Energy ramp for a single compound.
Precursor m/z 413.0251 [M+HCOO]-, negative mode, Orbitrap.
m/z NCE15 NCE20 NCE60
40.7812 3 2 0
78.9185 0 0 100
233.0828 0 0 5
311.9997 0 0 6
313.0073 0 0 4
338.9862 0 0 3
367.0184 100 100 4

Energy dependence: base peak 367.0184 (C17H12BrN4O-) at low CE -> 78.9185 (Br-) at high CE.
Fragments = 367.0184 C17H12BrN4O-; 78.9185 Br-
Formula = C17H13BrN4O
Np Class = Alkaloids > Anthranilic acid alkaloids
Smiles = C=CC(=O)Nc1ccc2ncnc(Nc3cccc(Br)c3)c2c1
Reported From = Homo sapiens
